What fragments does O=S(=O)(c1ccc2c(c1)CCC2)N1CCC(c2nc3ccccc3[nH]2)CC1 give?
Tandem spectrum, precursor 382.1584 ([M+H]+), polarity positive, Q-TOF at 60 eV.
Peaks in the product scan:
186.103 3 C11H12N3+
171.092 3 C11H11N2+
159.092 13 C10H11N2+
158.084 7 C10H10N2+
157.076 4 C10H9N2+
145.076 100 C9H9N2+
132.069 11 C8H8N2+
119.061 19 C7H7N2+
117.070 19 C9H9+
115.054 18 C9H7+
92.049 4
91.054 8 C7H7+
82.065 7 C5H8N+
Ion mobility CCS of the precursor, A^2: 193.5
